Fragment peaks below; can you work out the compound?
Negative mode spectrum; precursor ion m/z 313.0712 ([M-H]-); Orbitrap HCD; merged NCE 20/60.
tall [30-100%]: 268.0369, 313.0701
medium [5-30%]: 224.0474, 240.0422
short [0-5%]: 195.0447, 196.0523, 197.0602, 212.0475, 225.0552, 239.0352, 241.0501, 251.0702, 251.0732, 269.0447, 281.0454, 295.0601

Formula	C17H14O6
Smiles	C1(=O)c2c(O)cc(O)cc2C(=O)c2cc(CC(C)O)cc(O)c21
Name	1,3,8-trihydroxy-6-[(2S)-2-hydroxypropyl]anthracene-9,10-dione
